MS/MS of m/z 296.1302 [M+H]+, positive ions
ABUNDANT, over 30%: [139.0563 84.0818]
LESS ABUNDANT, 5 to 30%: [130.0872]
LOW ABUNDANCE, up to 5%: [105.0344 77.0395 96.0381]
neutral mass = 295.1220
candidate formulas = C15H18FNO4 (+3.2 ppm), C15H21NO3S (-4.4 ppm), C8H15F2N7O3 (+8.4 ppm); 26 CHNOPSFCl formulas within 10 ppm
formula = C15H18FNO4
fragments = 139.0563 C8H8FO+, 130.0872 C6H12NO2+, 84.0818 C5H10N+
smiles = COc1ccc(CC(=O)N2CCCCC2C(=O)O)cc1F
instrument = Bruker timsTOF Pro 2
collision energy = 40 eV
ccs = 168.2
